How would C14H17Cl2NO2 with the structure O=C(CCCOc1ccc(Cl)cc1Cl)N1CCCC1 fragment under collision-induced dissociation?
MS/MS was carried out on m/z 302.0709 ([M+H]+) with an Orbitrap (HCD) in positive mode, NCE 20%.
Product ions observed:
Strong [> 30 %] at m/z 140.1070 [C8H14NO+]	302.0713 [C14H18Cl2NO2+].
Medium [5–30 %] at m/z 72.0807 [C4H10N+]	223.9439.
Weak [≤ 5 %] at m/z 98.0600 [C5H8NO+]	179.9540.
